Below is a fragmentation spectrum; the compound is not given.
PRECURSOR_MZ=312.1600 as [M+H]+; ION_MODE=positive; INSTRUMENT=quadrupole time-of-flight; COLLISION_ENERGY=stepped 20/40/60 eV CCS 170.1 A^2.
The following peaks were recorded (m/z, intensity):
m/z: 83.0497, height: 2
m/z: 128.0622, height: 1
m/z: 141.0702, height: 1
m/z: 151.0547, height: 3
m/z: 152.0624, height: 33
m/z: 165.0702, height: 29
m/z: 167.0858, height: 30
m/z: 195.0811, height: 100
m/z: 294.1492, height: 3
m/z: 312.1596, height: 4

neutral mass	311.1521
precursor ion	C19H22NO3+
fragments	195.0811 C14H11O+, 167.0858 C13H11+, 152.0624 C12H8+
formula	C19H21NO3
rdbe	10
groups	amide; alcohol; benzene ring
name	rac-N-[(3R,4S)-3-hydroxyoxan-4-yl]-2'-methyl-[1,1'-biphenyl]-2-carboxamide
smiles	Cc1ccccc1-c1ccccc1C(=O)NC1CCOCC1O
